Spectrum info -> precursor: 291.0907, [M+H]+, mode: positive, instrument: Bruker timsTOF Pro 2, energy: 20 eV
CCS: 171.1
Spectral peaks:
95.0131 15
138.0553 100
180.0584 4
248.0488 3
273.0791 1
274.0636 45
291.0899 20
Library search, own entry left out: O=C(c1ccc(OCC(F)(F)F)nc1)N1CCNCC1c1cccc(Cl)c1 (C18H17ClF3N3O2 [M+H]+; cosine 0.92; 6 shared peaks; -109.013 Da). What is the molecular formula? C15H15ClN2O2. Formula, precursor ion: C15H16ClN2O2+. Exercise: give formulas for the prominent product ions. 274.0636 C15H13ClNO2+, 248.0488 C13H11ClNO2+, 180.0584 C10H11ClN+, 138.0553 C7H8NO2+, 95.0131 C5H3O2+. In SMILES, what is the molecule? Clc1cccc(C2CN(C(=O)c3ccoc3)CCN2)c1. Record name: 3-(3-chlorophenyl)-1-(furan-3-carbonyl)piperazine.
